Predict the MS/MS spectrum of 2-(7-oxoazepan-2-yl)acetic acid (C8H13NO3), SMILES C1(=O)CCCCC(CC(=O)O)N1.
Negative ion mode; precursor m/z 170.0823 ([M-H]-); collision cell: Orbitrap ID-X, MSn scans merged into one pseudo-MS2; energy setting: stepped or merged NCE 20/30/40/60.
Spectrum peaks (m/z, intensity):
strong (>30%): 170.0819 [C8H12NO3-] 126.0921 [C7H12NO-] 58.0294 [C2H4NO-] 41.9981 [CNO-]
medium (5-30%): 41.0029 [C2HO-]
